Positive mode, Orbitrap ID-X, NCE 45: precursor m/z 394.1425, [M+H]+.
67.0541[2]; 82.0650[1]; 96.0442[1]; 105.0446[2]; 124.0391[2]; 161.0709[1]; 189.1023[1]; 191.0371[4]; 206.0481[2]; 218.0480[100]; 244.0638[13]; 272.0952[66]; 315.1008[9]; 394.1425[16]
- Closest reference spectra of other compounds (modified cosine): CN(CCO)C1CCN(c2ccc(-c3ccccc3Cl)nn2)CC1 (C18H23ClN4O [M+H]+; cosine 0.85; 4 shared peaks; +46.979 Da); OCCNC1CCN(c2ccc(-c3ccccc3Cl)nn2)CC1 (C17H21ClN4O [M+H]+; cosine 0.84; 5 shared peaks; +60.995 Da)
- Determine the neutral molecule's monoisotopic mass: 393.1356
- Top-ranked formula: C21H20ClN5O
- Formula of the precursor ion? C21H21ClN5O+
- 2D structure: O=C(NC1CCN(c2ccc(-c3ccccc3Cl)nn2)CC1)c1ccccn1
